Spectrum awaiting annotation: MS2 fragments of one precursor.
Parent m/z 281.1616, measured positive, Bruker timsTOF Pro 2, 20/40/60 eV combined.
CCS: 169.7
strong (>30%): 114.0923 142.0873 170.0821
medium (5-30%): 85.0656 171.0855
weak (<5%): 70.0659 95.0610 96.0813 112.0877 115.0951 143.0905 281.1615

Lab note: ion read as [M+H]+, so M = 281.1616 - 1.0073 = 280.1543 Da.
Tolerance 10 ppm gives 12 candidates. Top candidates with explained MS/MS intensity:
C10H21FN4O4 -1.3 ppm, 95%
C13H20N4O3 +2.8 ppm, 95%
C8H21ClN8O +5.8 ppm, 70%
C10H24N4O3S -9.2 ppm, 61%
Tied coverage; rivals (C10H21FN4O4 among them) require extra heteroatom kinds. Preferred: C13H20N4O3, +2.8 ppm, RDBE 6.
Going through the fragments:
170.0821 C8H12NO3+, loss of C5H9N3
142.0873 C7H12NO2+, loss of C6H9N3O
114.0923 C6H12NO+, loss of C7H9N3O2
96.0813 C6H10N+, loss of C7H11N3O3
85.0656 C5H9O+, loss of C8H12N4O2
Which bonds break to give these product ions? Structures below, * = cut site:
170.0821 *C(=O)CN1CCCCC(O)C1=O
142.0873 *CN1CCCCC(O)C1=O
85.0656 *CCCCC(*)O
So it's Cc1c(NC(=O)CN2CCCCC(O)C2=O)cnn1C, which fits C13H20N4O3.
